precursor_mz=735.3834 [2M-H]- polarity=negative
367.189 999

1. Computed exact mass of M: 368.1961
2. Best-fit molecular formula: C19H24N6O2
3. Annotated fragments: 367.189 C19H23N6O2-
4. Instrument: Bruker timsTOF Pro 2
5. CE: 60 eV
6. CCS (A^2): 272.7
